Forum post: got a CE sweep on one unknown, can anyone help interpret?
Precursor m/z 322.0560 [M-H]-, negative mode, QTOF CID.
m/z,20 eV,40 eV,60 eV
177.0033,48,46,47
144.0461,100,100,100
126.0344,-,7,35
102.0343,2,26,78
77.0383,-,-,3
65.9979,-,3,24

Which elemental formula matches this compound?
C13H8F3N5O2
In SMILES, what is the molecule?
O=C(Nc1nnc(C(F)(F)F)[nH]1)c1cc(-c2ccccc2)on1
